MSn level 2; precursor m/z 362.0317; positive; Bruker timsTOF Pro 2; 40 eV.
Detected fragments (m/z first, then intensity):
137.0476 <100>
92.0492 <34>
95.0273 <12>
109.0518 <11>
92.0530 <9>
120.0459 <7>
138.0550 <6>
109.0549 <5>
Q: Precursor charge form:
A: [M+H]+
Q: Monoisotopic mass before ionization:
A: 361.0232
Q: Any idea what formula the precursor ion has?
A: C14H11F3NO5S+
Q: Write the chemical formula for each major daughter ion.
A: 137.0476 C7H7NO2+; 109.0518 C6H7NO+; 92.0492 C6H6N+
Q: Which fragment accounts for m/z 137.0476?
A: C7H7NO2+
Q: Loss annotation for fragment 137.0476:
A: C7H4F3O3S
Q: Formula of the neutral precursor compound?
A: C14H10F3NO5S
Q: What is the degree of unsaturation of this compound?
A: 9
Q: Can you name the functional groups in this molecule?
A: carboxylic acid, aniline nitrogen, sulfonamide, benzene ring, trifluoromethyl
Q: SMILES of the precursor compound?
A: O=C(O)c1cccc(NS(=O)(=O)c2ccccc2OC(F)(F)F)c1
Q: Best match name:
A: 3-[2-(trifluoromethoxy)benzenesulfonamido]benzoic acid
